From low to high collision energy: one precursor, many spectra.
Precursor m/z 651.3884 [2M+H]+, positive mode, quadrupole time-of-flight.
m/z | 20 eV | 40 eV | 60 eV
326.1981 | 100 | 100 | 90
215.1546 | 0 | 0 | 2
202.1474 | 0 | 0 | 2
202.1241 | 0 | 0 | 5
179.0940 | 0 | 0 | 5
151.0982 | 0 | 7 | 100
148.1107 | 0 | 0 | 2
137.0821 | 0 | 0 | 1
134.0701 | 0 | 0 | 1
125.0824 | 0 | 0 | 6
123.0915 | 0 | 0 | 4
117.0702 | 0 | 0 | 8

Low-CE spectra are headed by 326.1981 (C18H24N5O+); high-CE spectra are headed by 151.0982 (C7H11N4+).
{"formula": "C18H23N5O", "smiles": "Cc1nnc2n1CC(C(=O)N(C)C1Cc3ccccc3C1)N(C)C2", "name": "N-(2,3-dihydro-1H-inden-2-yl)-N,3,7-trimethyl-5H,6H,7H,8H-[1,2,4]triazolo[4,3-a]pyrazine-6-carboxamide"}
